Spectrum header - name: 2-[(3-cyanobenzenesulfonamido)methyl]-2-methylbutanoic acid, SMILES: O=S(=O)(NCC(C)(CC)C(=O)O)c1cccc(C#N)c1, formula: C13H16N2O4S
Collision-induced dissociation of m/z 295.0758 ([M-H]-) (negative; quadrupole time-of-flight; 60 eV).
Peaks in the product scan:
peak_list = [(77.9657, 24), (79.9808, 8), (90.0345, 7), (102.0348, 3), (117.0462, 100), (118.0301, 13), (181.0086, 4)]
CCS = 166.0
